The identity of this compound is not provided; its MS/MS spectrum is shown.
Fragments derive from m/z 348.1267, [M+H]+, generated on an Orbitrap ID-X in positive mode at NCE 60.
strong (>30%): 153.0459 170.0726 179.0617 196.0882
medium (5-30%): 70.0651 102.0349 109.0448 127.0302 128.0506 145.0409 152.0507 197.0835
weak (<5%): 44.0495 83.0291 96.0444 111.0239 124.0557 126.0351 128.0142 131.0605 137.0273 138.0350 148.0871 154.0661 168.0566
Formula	C16H15F2N5O2
Smiles	Cc1nc(N2CCN(c3nc4ccc(F)cc4o3)CC2)[nH]c(=O)c1F
